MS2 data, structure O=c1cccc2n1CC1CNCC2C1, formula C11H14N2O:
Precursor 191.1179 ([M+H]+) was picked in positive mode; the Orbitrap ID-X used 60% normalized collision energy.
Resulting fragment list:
n,m/z,Relative
1,44.0493,100
2,80.0491,6
3,82.0647,7
4,120.0804,9
5,133.0519,14
6,134.0597,9
7,146.0597,7
8,148.0753,60
